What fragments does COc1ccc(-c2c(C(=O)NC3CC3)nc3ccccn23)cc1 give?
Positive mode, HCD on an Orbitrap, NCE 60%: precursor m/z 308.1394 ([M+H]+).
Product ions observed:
91.0542   0.217 [C7H7+]
119.0491   0.079
179.0600   0.033 [C12H7N2+]
180.0684   0.448 [C12H8N2+]
192.0684   0.106 [C13H8N2+]
195.0921   0.036 [C13H11N2+]
207.0556   0.246 [C13H7N2O+]
208.0633   1.000 [C13H8N2O+]
213.1025   0.031
220.0634   0.174 [C14H8N2O+]
222.0790   0.459 [C14H10N2O+]
223.0869   0.181 [C14H11N2O+]
236.0582   0.055 [C14H8N2O2+]
251.0814   0.036 [C15H11N2O2+]
269.0924   0.432
